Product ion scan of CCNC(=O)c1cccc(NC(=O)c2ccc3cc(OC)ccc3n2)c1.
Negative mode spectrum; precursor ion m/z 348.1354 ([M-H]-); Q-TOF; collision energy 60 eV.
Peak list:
(89.0261,2) / (114.0352,100) C8H4N- / (115.0429,31) C8H5N- / (117.0217,34) C7H3NO- / (118.0292,6) C7H4NO- / (142.0298,59) C9H4NO-
Collision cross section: 197.4
